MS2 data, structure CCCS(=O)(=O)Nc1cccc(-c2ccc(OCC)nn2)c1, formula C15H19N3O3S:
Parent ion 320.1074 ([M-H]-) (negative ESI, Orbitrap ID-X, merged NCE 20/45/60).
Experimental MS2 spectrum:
Intense, over 30%: [320.1058 [C15H18N3O3S-]]
Moderate, 5 to 30%: [185.0579 [C10H7N3O-],186.0657 [C10H8N3O-],213.0891 [C12H11N3O-],214.0970 [C12H12N3O-],292.0744 [C13H14N3O3S-]]
Faint, up to 5%: [184.0503 [C10H6N3O-],222.0576]
